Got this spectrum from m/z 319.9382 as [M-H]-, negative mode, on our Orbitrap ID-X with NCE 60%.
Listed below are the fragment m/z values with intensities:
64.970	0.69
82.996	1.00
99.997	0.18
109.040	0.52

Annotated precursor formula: C11H8Cl2NO2S2-
Which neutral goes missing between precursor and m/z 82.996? C7H5Cl2NO2S
Formula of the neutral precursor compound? C11H9Cl2NO2S2
Propose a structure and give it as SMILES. O=S(=O)(NCc1cccs1)c1cc(Cl)ccc1Cl
